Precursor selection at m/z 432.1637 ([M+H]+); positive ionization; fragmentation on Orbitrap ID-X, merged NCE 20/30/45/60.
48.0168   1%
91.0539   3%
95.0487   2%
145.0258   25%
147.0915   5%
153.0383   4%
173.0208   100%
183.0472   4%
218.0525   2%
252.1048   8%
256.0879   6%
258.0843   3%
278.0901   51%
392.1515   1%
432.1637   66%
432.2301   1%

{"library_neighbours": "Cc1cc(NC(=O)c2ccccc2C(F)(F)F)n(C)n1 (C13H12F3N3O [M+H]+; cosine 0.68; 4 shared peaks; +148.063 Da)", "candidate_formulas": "C21H28F3NOS2 (0.0 ppm), C17H34ClNO5S2 (-0.6 ppm), C21H20F3N5O2 (-1.1 ppm), C17H29Cl2F2N3O3 (+2.4 ppm), C10H22F5N7O6 (+2.9 ppm); 86 CHNOPSFCl formulas within 5 ppm", "formula": "C21H20F3N5O2", "fragments": "278.0901 C14H11F3N3+; 256.0879 C14H11FN3O+; 173.0208 C8H4F3O+; 145.0258 C7H4F3+", "groups": "amide; benzene ring; pyrazole; pyrimidine; trifluoromethyl", "smiles": "CC(C)c1cc(=O)nc(-n2nc(C3CC3)cc2NC(=O)c2ccccc2C(F)(F)F)[nH]1"}
